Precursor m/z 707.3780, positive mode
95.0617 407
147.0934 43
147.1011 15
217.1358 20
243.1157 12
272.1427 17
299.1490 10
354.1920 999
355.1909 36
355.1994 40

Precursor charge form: [2M+H]+. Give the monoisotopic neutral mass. 353.1852. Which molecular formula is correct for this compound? C19H23N5O2. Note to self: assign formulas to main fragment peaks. 354.1920 C19H24N5O2+; 147.0934 C9H11N2+; 95.0617 C5H7N2+. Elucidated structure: Cn1cc(CNC(=O)C2CCC(=O)N(C3CC3)C2c2ccncc2)cn1. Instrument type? Bruker timsTOF Pro 2. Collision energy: 40 eV. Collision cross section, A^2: 264.8.
